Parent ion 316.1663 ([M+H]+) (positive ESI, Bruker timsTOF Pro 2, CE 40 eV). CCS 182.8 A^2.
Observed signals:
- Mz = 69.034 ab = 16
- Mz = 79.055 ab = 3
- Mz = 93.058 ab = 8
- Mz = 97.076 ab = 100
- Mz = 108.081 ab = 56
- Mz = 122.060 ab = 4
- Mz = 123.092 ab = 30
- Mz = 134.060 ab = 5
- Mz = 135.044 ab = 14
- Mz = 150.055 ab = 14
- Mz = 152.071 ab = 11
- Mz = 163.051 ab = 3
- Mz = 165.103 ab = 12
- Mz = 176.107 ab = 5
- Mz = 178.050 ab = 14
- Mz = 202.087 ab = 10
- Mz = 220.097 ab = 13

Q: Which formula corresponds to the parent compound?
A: C17H21N3O3
Q: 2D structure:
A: Cc1cc(C)n(C(C)CC(=O)Nc2ccc(C(=O)O)c(C)c2)n1
